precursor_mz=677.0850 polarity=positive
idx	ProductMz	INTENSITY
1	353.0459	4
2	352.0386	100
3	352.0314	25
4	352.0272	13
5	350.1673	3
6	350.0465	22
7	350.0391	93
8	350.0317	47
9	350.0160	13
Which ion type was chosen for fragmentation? [2M+Na]+. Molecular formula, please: C14H18BrNO3. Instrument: Bruker timsTOF Pro 2. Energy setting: 20 eV. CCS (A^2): 268.6.
